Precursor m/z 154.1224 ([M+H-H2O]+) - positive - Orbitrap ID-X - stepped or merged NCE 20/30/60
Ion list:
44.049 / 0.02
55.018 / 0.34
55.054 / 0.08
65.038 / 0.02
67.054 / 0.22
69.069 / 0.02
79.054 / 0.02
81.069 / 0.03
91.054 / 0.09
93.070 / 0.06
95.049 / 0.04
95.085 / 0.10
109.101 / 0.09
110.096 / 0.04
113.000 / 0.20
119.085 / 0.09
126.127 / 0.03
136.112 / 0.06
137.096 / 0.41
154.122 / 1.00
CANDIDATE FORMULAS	C9H17NO2 (-1.4 ppm)
FORMULA	C9H17NO2
FRAGMENTS	137.096 C9H13O+, 67.054 C5H7+, 55.018 C3H3O+
GROUPS	carboxylic acid, primary amine
SMILES	NCC1(CC(=O)O)CCCCC1
NAME	gabapentin
